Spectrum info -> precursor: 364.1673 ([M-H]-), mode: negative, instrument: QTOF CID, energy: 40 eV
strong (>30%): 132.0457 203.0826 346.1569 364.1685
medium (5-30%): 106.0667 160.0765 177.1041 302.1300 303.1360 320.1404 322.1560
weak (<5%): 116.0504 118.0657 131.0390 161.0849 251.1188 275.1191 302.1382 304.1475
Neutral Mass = 365.1739
Precursor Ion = C21H22N3O3-
Fragments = 346.1569 C21H20N3O2-, 203.0826 C11H11N2O2-, 132.0457 C8H6NO-
Neutral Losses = H2O (water) to 346.1569
Formula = C21H23N3O3
Rdbe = 12
Groups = amide, benzene ring
Smiles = CCNC(=O)c1ccc(C)c(NC(=O)c2ccc3c(c2)CCN3C(C)=O)c1
